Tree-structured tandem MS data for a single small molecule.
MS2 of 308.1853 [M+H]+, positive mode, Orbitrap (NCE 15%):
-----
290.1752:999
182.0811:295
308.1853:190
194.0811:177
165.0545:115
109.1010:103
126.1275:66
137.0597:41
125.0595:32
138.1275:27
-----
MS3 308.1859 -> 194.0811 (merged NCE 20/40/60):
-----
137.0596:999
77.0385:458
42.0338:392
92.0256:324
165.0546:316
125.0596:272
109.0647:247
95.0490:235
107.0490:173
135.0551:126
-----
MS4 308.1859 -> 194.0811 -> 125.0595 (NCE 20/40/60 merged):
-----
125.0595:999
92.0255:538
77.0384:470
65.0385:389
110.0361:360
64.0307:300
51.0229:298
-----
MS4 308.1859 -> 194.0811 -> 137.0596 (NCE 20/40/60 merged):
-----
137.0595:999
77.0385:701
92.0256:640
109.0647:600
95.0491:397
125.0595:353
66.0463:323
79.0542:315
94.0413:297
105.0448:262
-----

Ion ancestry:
C17H26NO4+ -(C7H14O)-> C10H12NO3+ -(C3H3NO)-> C7H9O2+
C17H26NO4+ -(C7H14O)-> C10H12NO3+ -(C2H3NO)-> C8H9O2+
Question: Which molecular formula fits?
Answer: C17H25NO4
Question: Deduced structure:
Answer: COc1cccc(OCC(=O)NCC(O)C2CCCCC2)c1
